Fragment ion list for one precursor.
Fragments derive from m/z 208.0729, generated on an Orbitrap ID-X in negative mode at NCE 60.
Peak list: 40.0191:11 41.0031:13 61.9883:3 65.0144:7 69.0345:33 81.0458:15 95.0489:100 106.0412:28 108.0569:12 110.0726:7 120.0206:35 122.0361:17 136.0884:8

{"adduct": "[M-H]-", "neutral_mass": "209.0800", "formula": "C9H11N3O3", "rdbe": "6", "smiles": "Cc1cc2n(n1)CCC(=O)N2CC(=O)O", "name": "2-{2-methyl-5-oxo-4H,5H,6H,7H-pyrazolo[1,5-a]pyrimidin-4-yl}acetic acid"}
